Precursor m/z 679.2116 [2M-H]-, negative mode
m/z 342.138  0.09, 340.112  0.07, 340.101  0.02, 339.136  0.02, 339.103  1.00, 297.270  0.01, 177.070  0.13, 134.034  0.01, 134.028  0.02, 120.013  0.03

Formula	C15H20N2O5S
Precursor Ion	C30H39N4O10S2-
Smiles	C(C(=O)N1CCN(S(C)(=O)=O)C(C)C1)c1ccc(C(=O)O)cc1
Instrument	Bruker timsTOF Pro 2
Collision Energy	stepped 20/40/60 eV
Ccs	246.7
